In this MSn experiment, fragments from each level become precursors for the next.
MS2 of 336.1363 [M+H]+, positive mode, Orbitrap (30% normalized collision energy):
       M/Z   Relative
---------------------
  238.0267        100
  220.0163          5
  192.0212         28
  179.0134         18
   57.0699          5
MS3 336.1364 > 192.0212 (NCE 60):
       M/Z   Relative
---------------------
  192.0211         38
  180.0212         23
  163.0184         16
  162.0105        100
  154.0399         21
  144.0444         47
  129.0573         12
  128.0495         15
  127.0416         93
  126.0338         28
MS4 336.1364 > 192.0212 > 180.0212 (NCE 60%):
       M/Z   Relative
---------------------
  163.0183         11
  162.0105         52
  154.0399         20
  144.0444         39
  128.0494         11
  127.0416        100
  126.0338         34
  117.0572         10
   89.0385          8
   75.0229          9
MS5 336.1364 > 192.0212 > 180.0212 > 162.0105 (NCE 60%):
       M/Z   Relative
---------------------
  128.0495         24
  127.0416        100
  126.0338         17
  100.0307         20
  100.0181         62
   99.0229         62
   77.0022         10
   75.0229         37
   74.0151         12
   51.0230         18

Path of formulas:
C18H23ClNO3+ -(C8H16O2)-> C10H7ClNO+ -(C)-> C9H7ClNO+ -(H2O)-> C9H5ClN+
1. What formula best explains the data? C18H22ClNO3
2. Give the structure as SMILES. n1cccc2c(Cl)ccc(OCC(=O)OC(C)CCCCC)c12
3. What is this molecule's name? Cloquintocet-mexyl
